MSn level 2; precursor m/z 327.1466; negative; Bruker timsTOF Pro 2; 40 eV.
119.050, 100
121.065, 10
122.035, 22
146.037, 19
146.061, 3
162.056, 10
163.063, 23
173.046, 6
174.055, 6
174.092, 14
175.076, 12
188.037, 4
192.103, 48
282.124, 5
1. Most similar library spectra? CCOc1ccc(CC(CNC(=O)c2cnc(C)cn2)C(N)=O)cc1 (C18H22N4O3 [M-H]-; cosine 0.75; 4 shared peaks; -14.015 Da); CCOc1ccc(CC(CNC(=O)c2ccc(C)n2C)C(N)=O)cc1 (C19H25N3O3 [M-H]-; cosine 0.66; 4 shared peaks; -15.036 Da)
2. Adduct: [M-H]-
3. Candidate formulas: C17H20N4O3 (+1.0 ppm), C10H25FN6OS2 (+7.2 ppm), C14H30Cl2N2S (+9.8 ppm); 45 CHNOPSFCl formulas within 10 ppm
4. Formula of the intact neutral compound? C17H20N4O3
5. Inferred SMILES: CCOc1ccc(CC(CNC(=O)c2cnccn2)C(N)=O)cc1
